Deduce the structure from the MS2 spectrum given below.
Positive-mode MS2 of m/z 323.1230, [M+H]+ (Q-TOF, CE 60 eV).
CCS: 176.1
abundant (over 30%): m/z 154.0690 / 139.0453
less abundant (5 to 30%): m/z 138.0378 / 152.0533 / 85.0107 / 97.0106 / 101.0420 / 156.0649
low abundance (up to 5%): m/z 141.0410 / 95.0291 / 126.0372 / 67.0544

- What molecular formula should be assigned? C16H19FN2O2S
- Molecular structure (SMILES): CCc1nc(CCNC(=O)COc2ccccc2F)sc1C
